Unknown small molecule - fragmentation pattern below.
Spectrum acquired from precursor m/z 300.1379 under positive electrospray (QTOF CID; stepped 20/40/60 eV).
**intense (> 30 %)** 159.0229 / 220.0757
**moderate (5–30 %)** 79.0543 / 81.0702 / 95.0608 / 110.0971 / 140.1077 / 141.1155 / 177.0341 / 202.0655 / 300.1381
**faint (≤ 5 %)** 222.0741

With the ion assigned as [M+H]+, the free molecule has mass 300.1379 - 1.0073 = 299.1306.
Got 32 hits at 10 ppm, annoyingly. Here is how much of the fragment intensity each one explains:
C13H21N3O3S +0.9 ppm, 100%
C21H17NO -1.3 ppm, 95%
C10H19F2N3O5 +4.5 ppm, 91%
C9H17N9OS +9.8 ppm, 93%
m/z 95.0608 unexplained by C21H17NO; explained by C13H21N3O3S as C5H7N2+.
Highest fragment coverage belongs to C13H21N3O3S, which deviates by +0.9 ppm and has RDBE 5.
Diagnostic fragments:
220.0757 C7H14N3O3S+, loss of C6H8
202.0655 C7H12N3O2S+, loss of C6H10O
141.1155 C8H15NO+, loss of C5H7N2O2S
140.1077 C8H14NO+, loss of C5H8N2O2S
110.0971 C7H12N+, loss of C6H10N2O3S
81.0702 C6H9+, loss of C7H13N3O3S
79.0543 C6H7+, loss of C7H15N3O3S
The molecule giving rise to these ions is Cc1nc(S(=O)(=O)N2CCOC3(CCCC3)C2)cn1C (C13H21N3O3S).
